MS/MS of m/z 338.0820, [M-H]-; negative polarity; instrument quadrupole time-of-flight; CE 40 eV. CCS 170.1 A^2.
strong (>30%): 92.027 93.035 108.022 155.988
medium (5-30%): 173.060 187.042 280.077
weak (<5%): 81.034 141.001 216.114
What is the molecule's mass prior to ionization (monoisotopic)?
339.0889
What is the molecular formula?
C14H17N3O5S
Q: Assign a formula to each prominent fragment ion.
280.077 C12H14N3O3S-; 93.035 C6H5O-
Groups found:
carboxylic acid; sulfonamide; benzene ring; pyrazole
Write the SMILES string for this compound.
CC(C)n1ccc(NS(=O)(=O)c2ccc(OCC(=O)O)cc2)n1
